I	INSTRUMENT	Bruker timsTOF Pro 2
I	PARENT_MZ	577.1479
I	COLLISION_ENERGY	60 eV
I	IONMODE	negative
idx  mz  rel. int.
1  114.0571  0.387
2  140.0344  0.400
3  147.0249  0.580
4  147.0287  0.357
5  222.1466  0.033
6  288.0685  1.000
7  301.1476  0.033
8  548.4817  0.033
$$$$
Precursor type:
[2M-H]-
Which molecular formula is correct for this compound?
C15H15NO3S
Major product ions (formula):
288.0685 C15H14NO3S-; 140.0344 C6H6NO3-; 114.0571 C5H8NO2-
Structure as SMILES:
O=C(Cc1csc2ccccc12)NC1CC(C(=O)O)C1
